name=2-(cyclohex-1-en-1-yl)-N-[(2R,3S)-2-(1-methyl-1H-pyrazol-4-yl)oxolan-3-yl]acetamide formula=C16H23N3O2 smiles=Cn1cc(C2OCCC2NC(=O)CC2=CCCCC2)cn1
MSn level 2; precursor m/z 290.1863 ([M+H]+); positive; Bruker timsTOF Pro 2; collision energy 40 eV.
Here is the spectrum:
#m/e,Intensity %
67.0545,17.8
86.0603,26.7
93.0706,11.0
95.0608,28.1
95.0860,100.0
97.0764,12.1
109.0765,34.7
121.0768,28.4
123.0559,12.0
123.0922,23.8
133.0764,31.4
135.0798,9.5
138.1030,60.6
150.1032,70.2
151.0874,17.9
168.1138,65.3
